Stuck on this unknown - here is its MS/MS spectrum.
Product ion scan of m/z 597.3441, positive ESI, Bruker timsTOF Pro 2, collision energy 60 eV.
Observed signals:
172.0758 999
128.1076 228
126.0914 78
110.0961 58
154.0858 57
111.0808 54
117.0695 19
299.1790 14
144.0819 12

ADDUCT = [2M+H]+
FORMULA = C18H22N2O2
SMILES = Cc1ccc2[nH]c(C(=O)N3CCCC4OCCC43)cc2c1C
